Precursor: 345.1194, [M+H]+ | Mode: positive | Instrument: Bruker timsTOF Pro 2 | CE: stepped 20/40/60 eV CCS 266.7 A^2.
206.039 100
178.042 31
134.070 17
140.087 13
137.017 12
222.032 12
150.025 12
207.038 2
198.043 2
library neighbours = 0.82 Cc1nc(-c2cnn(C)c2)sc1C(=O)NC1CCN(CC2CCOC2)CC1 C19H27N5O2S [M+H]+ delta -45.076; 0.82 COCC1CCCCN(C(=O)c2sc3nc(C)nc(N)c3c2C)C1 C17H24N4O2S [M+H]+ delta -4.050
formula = C17H17FN4OS
fragments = 206.039 C9H8N3OS+, 178.042 C8H8N3S+, 140.087 C8H11FN+, 137.017 C6H5N2S+, 134.070 C7H8N3+
smiles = Cc1nnc(SCC(=O)N(C)Cc2ccccc2F)c(C#N)c1C
